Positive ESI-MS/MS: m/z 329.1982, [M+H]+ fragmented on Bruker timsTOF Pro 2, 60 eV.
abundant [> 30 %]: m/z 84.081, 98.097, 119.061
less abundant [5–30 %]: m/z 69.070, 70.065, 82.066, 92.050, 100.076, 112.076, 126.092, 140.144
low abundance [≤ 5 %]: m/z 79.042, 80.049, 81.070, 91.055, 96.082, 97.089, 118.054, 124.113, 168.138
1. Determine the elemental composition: C18H24N4O2
2. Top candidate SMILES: CC(C)CC(c1nc(Cc2cccnc2)no1)N1CCCCC1=O
3. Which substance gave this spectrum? 1-(3-methyl-1-{3-[(pyridin-3-yl)methyl]-1,2,4-oxadiazol-5-yl}butyl)piperidin-2-one
